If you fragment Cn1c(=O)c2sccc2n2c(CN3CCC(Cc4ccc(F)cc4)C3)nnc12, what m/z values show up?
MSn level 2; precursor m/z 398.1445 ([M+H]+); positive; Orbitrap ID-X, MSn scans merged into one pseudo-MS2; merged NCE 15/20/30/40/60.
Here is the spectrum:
Large (above 30% of base peak): m/z 109.0447 [C7H6F+] 149.0760 [C10H10F+] 192.1182 [C12H15FN+]
Medium (5-30%): m/z 57.0134 82.0649 [C5H8N+] 83.0291 83.0728 [C5H9N+] 129.0698 [C10H9+] 134.0526 [C9H7F+]
Small (below 5%): m/z 42.0338 [C2H4N+] 44.0495 [C2H6N+] 63.0228 [C5H3+] 128.0620 133.0448 [C9H6F+] 147.0604 [C10H8F+] 225.0129 290.0759 398.1441 [C20H21FN5OS+]
